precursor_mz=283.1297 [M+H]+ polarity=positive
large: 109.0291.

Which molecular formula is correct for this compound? C13H18N2O5. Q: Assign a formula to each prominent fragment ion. 109.0291 C6H5O2+. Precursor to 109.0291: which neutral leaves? C7H14N2O3. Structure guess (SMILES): COC(=O)CCCNC(=O)CNC(=O)c1ccoc1C. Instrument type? Bruker timsTOF Pro 2. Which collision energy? 60 eV.
